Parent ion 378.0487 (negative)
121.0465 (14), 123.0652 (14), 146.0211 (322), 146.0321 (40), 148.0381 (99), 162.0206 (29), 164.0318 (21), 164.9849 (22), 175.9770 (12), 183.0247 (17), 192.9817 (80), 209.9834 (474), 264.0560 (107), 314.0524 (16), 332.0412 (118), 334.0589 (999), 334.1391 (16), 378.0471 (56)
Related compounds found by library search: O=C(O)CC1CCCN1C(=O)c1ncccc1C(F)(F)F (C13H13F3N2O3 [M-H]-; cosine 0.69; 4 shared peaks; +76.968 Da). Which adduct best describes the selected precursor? [M+HCOO]-. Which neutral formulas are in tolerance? C11H10F3N5O2S (-0.7 ppm), C9H21ClN3O2PS2 (+1.1 ppm), C8H17ClN3O7P (+3.7 ppm), C14H4FN9O (-5.4 ppm), C7H12F5NO8 (+6.6 ppm); 82 CHNOPSFCl formulas within 10 ppm. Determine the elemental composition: C11H10F3N5O2S. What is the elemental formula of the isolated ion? C12H11F3N5O4S-. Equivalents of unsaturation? 8. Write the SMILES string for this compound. O=S(=O)(c1ccc(C(F)(F)F)nc1)N1CCn2cnnc2C1. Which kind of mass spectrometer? Bruker timsTOF Pro 2. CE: 20/40/60 eV combined. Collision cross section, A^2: 174.0.
